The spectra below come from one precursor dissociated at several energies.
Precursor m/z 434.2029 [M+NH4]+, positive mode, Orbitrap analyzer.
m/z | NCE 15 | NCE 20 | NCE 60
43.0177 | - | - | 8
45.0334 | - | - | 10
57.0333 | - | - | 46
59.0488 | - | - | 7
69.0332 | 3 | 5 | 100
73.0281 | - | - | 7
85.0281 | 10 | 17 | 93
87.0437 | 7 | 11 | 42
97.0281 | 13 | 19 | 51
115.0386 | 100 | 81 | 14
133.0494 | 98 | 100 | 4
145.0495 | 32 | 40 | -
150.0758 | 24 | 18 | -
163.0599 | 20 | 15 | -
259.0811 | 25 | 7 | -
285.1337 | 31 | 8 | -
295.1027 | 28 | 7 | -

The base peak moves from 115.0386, C5H7O3+, at the lowest energy to 69.0332, C4H5O+, at the highest.
Q: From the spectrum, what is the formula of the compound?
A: C19H28O10
Q: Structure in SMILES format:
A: C(OC1OCC(O)(CO)C1O)C1OC(OCCc2ccccc2)C(O)C(O)C1O
Q: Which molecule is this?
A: Icariside D1
